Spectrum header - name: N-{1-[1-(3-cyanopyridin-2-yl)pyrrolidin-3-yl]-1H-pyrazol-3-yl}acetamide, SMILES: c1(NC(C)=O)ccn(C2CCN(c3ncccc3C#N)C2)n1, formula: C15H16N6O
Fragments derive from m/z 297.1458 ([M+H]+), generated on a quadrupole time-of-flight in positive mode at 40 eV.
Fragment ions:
84.0559 <6> 103.0298 <30> 105.0452 <5> 108.0560 <10> 120.0562 <4> 128.0498 <3> 130.0407 <16> 131.0612 <3> 132.0563 <10> 144.0564 <10> 145.0768 <21> 155.0611 <48> 157.0641 <18> 170.0720 <9> 172.0875 <100> 255.1360 <5>
